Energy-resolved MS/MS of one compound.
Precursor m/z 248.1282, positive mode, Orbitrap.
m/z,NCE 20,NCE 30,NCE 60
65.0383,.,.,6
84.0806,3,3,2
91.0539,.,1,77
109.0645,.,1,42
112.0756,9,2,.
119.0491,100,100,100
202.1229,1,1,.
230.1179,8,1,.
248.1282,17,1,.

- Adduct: [M+H]+
- What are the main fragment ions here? 119.0491 C8H7O+; 91.0539 C7H7+
- Molecular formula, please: C14H17NO3
- Annotation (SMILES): Cc1ccc(C(=O)N2CCCC(C(=O)O)C2)cc1
